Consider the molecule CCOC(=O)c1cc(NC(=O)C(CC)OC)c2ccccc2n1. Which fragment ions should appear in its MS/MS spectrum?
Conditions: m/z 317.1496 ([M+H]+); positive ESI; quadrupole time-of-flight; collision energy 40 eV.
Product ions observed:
strong (>30%): 143.0607 183.0921 211.0876
medium (5-30%): 73.0656 116.0498 144.0450 161.0715 169.0402 171.0558 189.0663 217.0981 243.1134
weak (<5%): 157.0764 168.0687 229.0973 257.1300
Collision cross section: 175.3
